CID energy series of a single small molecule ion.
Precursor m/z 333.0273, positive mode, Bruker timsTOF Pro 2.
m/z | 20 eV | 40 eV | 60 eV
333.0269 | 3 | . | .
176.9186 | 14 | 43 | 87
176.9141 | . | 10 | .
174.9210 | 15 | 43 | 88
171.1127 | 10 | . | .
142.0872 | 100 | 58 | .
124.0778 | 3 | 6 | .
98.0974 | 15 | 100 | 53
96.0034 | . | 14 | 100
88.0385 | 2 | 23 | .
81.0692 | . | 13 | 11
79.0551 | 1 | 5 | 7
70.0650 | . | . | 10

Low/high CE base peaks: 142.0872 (C7H12NO2+) / 96.0034 (C5H4S+).
{"adduct": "[M+H]+", "fragments": "174.9210 C5H4BrS+; 171.1127 C8H15N2O2+; 142.0872 C7H12NO2+; 98.0974 C6H12N+; 96.0034 C5H4S+; 81.0692 C6H9+", "formula": "C12H17BrN2O2S", "smiles": "O=C(NCc1ccc(Br)s1)N1CCCC(O)CC1"}
